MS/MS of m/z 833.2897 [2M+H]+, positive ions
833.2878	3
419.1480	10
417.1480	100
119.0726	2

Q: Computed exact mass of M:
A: 416.1406
Q: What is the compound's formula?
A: C21H24N2O5S
Q: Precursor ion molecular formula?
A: C42H49N4O10S2+
Q: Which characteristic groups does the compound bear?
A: ester; amide; aniline nitrogen; sulfonamide; benzene ring
Q: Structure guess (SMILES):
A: CC(C)CNC(=O)COC(=O)c1cccc(S(=O)(=O)N2CCc3ccccc32)c1
Q: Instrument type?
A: Bruker timsTOF Pro 2
Q: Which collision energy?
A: 20 eV
Q: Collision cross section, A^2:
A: 277.2
